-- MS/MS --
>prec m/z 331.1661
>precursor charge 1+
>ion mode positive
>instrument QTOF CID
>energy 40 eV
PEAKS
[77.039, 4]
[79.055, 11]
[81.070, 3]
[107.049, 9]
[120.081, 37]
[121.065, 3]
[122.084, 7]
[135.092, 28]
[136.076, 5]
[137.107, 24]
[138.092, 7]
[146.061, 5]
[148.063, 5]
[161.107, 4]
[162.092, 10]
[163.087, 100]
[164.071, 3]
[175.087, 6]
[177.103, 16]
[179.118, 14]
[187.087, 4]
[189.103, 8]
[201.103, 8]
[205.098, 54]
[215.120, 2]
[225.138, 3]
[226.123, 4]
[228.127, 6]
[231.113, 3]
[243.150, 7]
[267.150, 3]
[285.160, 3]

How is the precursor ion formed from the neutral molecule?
[M+H]+
Which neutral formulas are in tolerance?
C15H29ClF2OS (-2.3 ppm), C18H22N2O4 (+2.6 ppm), C13H22F4N2O3 (+6.6 ppm), C8H24Cl2N10 (+7.8 ppm), C9H21F3N8S (+8.0 ppm); 48 CHNOPSFCl formulas within 10 ppm
MolecularFormula:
C18H22N2O4
Product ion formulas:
205.098 C11H13N2O2+, 163.087 C9H11N2O+, 137.107 C8H13N2+, 135.092 C8H11N2+, 120.081 C8H10N+
Tentative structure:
CC(=O)Nc1c(C)ccc(NC(=O)C2CC=CCC2C(=O)O)c1C
